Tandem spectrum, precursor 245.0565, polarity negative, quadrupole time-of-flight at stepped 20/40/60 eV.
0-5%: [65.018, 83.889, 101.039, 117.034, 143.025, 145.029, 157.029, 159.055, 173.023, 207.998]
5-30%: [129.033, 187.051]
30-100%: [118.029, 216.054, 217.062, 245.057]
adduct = [M-H]-
formula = C12H10N2O4
neutral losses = CO (carbon monoxide) to 217.062
groups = ester; methoxy; benzene ring; pyrazole
smiles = COC(=O)c1cc(-c2ccc3c(c2)OCO3)[nH]n1
